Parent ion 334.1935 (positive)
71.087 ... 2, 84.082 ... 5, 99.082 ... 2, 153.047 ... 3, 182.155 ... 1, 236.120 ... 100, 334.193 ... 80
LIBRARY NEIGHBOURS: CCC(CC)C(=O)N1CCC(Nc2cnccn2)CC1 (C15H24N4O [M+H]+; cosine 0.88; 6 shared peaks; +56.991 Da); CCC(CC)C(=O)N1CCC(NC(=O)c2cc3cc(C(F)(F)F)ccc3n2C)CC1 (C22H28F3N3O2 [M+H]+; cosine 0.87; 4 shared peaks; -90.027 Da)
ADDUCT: [M+H]+
FORMULA: C18H24FN3O2
PRECURSOR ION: C18H25FN3O2+
FRAGMENTS: 236.120 C12H15FN3O+; 84.082 C5H10N+
SMILES: CCC(CC)C(=O)N1CCC(Nc2nc3cc(F)ccc3o2)CC1
INSTRUMENT: Bruker timsTOF Pro 2
COLLISION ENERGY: 20 eV
CCS: 178.8
